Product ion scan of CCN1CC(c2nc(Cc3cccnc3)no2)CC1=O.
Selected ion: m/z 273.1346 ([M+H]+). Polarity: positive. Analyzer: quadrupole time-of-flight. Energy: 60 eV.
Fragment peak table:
> 30 %: 92.0499 [C6H6N+], 93.0578 [C6H7N+], 119.0607
5–30 %: 79.0422 [C5H5N+], 84.0450 [C4H6NO+], 112.0761 [C6H10NO+], 118.0527 [C7H6N2+], 135.0558 [C7H7N2O+]
CCS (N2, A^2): 156.9
